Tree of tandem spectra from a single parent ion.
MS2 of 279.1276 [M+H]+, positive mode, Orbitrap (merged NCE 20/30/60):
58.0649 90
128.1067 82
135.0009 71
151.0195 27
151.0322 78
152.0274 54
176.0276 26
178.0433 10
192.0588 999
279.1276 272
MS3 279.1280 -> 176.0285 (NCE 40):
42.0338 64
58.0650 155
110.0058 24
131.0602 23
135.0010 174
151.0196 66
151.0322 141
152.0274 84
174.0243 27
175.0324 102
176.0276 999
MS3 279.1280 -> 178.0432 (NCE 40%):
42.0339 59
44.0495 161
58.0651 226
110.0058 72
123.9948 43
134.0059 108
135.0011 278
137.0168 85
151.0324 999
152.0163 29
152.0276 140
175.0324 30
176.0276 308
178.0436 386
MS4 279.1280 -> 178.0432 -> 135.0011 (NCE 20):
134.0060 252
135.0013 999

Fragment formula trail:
C13H19N4OS+ -(C5H13NO)-> C8H6N3S+
C13H19N4OS+ -(C5H11NO)-> C8H8N3S+ -(C2H5N)-> C6H3N2S+
1. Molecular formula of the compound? C13H18N4OS
2. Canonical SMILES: C1CN(CC(C)Nc2ncnc3sccc23)CCO1
